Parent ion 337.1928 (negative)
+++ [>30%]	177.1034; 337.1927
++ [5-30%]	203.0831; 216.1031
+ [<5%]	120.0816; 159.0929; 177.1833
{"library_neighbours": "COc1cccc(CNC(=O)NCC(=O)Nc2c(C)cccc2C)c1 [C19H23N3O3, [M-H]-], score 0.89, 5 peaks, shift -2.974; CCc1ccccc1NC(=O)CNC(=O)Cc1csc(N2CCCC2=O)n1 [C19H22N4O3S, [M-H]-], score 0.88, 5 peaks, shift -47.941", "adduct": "[M-H]-", "candidate_formulas": "C16H29F3N2S (-0.8 ppm), C21H26N2O2 (+1.9 ppm), C13H31ClN6S (-5.5 ppm); 30 CHNOPSFCl formulas within 10 ppm", "formula": "C21H26N2O2", "groups": "amide; benzene ring", "smiles": "CCCC(C(=O)NCC(=O)Nc1c(C)cccc1C)c1ccccc1", "instrument": "Bruker timsTOF Pro 2", "collision_energy": "20 eV", "ccs": "192.0"}
